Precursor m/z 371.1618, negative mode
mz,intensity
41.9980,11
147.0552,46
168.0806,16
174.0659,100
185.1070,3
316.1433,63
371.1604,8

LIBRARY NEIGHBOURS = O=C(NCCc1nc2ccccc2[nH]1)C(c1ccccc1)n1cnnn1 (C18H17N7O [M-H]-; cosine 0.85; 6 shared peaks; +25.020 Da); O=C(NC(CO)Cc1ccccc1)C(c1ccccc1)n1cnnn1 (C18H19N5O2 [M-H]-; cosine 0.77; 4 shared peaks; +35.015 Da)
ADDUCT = [M-H]-
FORMULA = C21H20N6O
DIAGNOSTIC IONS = 41.9980 = cyanate
SMILES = O=C(NC1CCCc2c1[nH]c1ccccc21)C(c1ccccc1)n1cnnn1
NAME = (2S)-2-phenyl-N-(2,3,4,9-tetrahydro-1H-carbazol-1-yl)-2-(1H-tetrazol-1-yl)acetamide
INSTRUMENT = Orbitrap ID-X
COLLISION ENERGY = NCE 15
